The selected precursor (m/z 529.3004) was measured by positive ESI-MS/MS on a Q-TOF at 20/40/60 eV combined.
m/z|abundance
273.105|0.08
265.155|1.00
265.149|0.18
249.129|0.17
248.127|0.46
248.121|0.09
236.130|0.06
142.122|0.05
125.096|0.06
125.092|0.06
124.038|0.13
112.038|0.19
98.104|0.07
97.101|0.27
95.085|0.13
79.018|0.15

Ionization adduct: [2M+H]+. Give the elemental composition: C14H20N2O3. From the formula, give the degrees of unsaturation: 6. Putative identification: 5-[(cycloheptylformamido)methyl]furan-2-carboxamide. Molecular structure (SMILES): NC(=O)c1ccc(CNC(=O)C2CCCCCC2)o1.
